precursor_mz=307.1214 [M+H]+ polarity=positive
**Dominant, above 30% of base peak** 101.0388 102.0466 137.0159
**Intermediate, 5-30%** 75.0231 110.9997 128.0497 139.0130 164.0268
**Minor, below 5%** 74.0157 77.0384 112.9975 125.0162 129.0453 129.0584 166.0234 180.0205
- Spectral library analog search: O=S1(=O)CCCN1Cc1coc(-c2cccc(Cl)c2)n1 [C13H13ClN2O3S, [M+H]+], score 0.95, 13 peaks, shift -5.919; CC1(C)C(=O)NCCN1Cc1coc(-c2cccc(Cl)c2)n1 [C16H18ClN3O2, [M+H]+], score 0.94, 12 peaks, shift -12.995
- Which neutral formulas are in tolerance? C16H19ClN2O2 (+2.0 ppm), C11H20Cl2N6 (+4.8 ppm), C17H14N4O2 (+8.0 ppm); 44 CHNOPSFCl formulas within 10 ppm
- what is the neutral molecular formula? C16H19ClN2O2
- Identify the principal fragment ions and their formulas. 164.0268 C9H7ClN+, 129.0453 C8H5N2+, 128.0497 C9H6N+, 110.9997 C6H4Cl+, 75.0231 C6H3+
- Which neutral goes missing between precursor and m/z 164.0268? C7H13NO2
- Which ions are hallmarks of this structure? 125.0162 = chlorobenzyl
- Structural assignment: OCCN(Cc1coc(-c2cccc(Cl)c2)n1)CC1CC1
- Compound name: 2-({[2-(3-chlorophenyl)-1,3-oxazol-4-yl]methyl}(cyclopropylmethyl)amino)ethan-1-ol
- Instrument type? Bruker timsTOF Pro 2
- CE: 60 eV
- CCS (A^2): 173.8
